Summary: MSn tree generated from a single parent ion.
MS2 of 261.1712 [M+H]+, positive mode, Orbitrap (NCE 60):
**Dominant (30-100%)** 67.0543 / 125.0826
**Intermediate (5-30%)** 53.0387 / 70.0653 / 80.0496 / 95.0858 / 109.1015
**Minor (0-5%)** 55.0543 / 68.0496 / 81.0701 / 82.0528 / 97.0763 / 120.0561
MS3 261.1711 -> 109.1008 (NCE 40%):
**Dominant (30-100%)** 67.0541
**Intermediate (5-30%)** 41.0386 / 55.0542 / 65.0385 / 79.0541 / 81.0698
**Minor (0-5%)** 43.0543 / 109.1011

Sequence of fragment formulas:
C14H21N4O+ -(C6H8N4O)-> C8H13+
- Give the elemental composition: C14H20N4O
- Assigned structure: O=C(CC1CC2CCC1C2)N1CCCc2n[nH]nc21
